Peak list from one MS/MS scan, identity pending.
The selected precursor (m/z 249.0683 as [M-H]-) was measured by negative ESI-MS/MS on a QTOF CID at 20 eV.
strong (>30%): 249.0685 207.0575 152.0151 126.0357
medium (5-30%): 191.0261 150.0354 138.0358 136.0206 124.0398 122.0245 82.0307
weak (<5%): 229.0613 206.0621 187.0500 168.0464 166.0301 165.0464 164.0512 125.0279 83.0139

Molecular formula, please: C12H11FN2O3
Identify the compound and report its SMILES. Cc1cc(CC(=O)Nc2cc(F)ccc2O)no1
